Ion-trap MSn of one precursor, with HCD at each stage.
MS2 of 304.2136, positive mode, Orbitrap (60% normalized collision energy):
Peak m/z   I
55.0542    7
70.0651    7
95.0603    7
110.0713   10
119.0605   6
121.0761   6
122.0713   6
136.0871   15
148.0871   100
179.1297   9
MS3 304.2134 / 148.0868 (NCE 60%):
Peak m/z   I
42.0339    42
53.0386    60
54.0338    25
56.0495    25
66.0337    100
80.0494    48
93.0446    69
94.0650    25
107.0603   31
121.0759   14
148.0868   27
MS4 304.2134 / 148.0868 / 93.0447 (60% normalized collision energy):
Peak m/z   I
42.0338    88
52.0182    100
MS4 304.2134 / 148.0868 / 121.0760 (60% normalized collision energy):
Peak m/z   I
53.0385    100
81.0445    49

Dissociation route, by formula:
C16H26N5O+, minus C8H16N2O gives C8H10N3+, minus C3H5N gives C5H5N2+
C16H26N5O+, minus C8H16N2O gives C8H10N3+, minus CHN gives C7H9N2+
adduct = [M+H]+
formula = C16H25N5O
smiles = Cc1ccc(N2CC(N(C)C(=O)NC3CCCCC3)C2)nn1
name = 1-cyclohexyl-3-methyl-3-[1-(6-methylpyridazin-3-yl)azetidin-3-yl]urea
